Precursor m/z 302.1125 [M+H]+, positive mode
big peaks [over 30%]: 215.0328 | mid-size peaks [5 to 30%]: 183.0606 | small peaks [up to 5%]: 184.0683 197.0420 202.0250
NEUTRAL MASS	301.1049
CANDIDATE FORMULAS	C16H16FN3S (+1.1 ppm), C15H18ClF2NO (+2.4 ppm), C7H17ClFN7O3 (-4.4 ppm), C8H20N3O7P (+4.4 ppm); 18 CHNOPSFCl formulas within 5 ppm
FORMULA	C16H16FN3S
FRAGMENTS	215.0328 C13H8FS+, 202.0250 C12H7FS+
SMILES	Fc1ccc(Sc2ccccc2CNC2=NCCN2)cc1
INSTRUMENT	Orbitrap ID-X
COLLISION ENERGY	NCE 60%
